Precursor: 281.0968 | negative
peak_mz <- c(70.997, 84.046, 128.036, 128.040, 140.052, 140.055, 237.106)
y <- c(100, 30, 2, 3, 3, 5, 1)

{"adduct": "[M-H]-", "formula": "C13H18N2O3S", "smiles": "CC(C)c1nc(CCNC(=O)C2CC2C(=O)O)cs1", "instrument": "Bruker timsTOF Pro 2", "collision_energy": "40 eV", "ccs": "170.0"}
